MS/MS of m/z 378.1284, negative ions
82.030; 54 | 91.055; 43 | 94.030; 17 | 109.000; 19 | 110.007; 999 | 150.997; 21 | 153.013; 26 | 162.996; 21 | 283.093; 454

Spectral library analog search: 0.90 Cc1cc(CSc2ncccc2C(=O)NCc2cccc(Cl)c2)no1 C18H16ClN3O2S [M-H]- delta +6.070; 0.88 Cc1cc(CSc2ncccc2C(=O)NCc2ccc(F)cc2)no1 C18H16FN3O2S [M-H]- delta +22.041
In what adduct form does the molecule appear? [M-H]-
Which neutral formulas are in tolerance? C21H21N3O2S (+0.6 ppm), C20H23ClFNO3 (+1.7 ppm), C15H26ClN3O4S (+6.4 ppm), C11H25NO13 (+8.1 ppm); 113 CHNOPSFCl formulas within 10 ppm
What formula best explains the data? C21H21N3O2S
Which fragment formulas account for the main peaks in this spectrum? 283.093 C16H15N2OS-, 110.007 C5H4NS-, 82.030 C4H4NO-
Substructures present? amide; thioether; benzene ring; pyridine
Candidate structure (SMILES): Cc1cc(CSc2ncccc2C(=O)NC2CCCc3ccccc32)no1
MS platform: Bruker timsTOF Pro 2
Which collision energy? 40 eV
CCS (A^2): 195.1
